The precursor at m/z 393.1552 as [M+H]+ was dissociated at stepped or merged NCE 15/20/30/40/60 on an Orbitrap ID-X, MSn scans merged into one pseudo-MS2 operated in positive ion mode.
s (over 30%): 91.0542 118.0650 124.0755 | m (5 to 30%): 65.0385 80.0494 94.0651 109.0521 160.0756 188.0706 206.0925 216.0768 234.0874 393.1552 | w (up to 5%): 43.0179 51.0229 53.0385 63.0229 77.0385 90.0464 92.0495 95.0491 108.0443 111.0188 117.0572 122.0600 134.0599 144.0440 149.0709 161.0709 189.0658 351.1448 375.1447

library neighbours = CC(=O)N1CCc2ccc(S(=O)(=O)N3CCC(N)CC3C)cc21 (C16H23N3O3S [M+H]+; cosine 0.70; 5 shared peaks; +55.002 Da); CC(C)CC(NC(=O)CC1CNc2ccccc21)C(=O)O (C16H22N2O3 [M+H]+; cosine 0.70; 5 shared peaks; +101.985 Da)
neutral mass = 392.1485
formula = C21H20N4O4
smiles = COc1ccccc1NC(=O)Cc1noc(C2Cc3ccccc3N2C(C)=O)n1
